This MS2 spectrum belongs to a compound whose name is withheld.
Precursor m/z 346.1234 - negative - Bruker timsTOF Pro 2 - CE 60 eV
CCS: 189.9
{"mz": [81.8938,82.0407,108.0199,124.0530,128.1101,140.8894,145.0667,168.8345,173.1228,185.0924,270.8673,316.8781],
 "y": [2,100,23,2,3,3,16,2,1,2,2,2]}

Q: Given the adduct [M-H]-, what is the neutral mass? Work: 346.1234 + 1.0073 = 347.1307 Da.
Candidates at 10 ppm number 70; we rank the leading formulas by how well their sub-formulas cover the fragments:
C17H21N3O3S +0.9 ppm, 94%
C10H21N9OS2 -1.1 ppm, 94%
C12H16F3N7O2 -3.1 ppm, 94%
The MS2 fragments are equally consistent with C17H21N3O3S and with C10H21N9OS2; C17H21N3O3S is the formula (+0.9 ppm, RDBE 9).
Annotated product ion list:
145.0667 C10H9O-, loss of C7H11N3O2S
108.0199 C4H2N3O-, loss of C13H18O2S
82.0407 C3H4N3-, loss of C14H16O3S
Bond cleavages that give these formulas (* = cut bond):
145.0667 *C(=O)CCc1cccc(C)c1
108.0199 *C(=O)Nc1ccnn1*
82.0407 *Nc1ccnn1*
Matched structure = N-[1-(1,1-dioxo-1lambda6-thiolan-3-yl)-1H-pyrazol-5-yl]-3-(3-methylphenyl)propanamide, C17H21N3O3S, Cc1cccc(CCC(=O)Nc2ccnn2C2CCS(=O)(=O)C2)c1
